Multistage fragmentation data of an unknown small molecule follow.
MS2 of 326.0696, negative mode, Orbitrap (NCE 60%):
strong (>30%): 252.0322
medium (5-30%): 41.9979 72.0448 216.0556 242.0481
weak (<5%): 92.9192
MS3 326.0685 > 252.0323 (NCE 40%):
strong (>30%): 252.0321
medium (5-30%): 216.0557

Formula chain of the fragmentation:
C17H13ClN3O2- -(C3H6O2)-> C14H7ClN3-
Adduct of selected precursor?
[M-H]-
What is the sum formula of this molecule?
C17H14ClN3O2
Structure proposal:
CCC(=O)Nc1ccccc1-c1nc2cc(Cl)ccc2[nH]c1=O
